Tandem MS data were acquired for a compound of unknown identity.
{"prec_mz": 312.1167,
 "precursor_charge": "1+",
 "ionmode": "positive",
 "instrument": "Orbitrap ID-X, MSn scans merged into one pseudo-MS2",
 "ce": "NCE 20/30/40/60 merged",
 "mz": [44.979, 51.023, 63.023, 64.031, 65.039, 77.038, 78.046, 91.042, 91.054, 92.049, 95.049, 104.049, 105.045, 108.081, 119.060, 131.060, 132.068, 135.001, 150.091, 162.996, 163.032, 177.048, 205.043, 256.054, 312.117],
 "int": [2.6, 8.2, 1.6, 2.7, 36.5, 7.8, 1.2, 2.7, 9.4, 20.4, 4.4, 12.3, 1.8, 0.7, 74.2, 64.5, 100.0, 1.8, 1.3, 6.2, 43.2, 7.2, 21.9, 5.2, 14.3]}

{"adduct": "[M+H]+", "formula": "C17H17N3OS", "smiles": "O=C(CSCc1nc2ccccc2[nH]1)NCc1ccccc1", "name": "2-[(1H-benzimidazol-2-ylmethyl)sulfanyl]-N-benzylacetamide"}
